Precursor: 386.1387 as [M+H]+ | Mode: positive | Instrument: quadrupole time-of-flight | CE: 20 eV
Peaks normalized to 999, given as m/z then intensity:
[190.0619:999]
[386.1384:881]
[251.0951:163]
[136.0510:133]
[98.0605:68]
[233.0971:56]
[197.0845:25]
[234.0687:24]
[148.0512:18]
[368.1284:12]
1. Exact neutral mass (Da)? 385.1306
2. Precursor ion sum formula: C19H21ClN5O2+
3. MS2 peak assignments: 251.0951 C13H16ClN2O+; 190.0619 C9H8N3O2+; 136.0510 C6H6N3O+; 98.0605 C5H8NO+
4. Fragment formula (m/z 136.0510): C6H6N3O+
5. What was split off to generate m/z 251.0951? C6H5N3O
6. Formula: C19H20ClN5O2
7. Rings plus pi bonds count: 12
8. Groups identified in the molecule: amide; secondary amine; benzene ring; pyridine; piperazine; aryl chloride
9. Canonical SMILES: O=C(CCn1nc2ccccn2c1=O)N1CCNCC1c1cccc(Cl)c1
